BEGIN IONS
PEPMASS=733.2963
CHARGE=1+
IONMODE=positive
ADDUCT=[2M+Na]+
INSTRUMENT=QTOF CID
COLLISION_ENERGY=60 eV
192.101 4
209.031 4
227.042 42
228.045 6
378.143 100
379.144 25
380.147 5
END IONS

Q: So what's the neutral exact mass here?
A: 355.1532
Q: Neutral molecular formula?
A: C19H21N3O4
Q: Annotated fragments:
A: 378.143 C19H21N3NaO4+; 192.101 C11H14NO2+
Q: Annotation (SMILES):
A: O=C(Cn1ncc2ccccc2c1=O)N1C(C(=O)O)CC2CCCCC21
